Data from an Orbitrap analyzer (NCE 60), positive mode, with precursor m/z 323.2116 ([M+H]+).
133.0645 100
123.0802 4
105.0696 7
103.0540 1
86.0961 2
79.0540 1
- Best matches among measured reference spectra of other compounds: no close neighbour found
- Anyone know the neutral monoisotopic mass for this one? 322.2045
- Proposed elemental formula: C21H26N2O
- Give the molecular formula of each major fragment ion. 133.0645 C9H9O+, 105.0696 C8H9+
- Please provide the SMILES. Cc1ccc(C(=O)Nc2ccc(CN3CCCCC3)cc2)cc1C
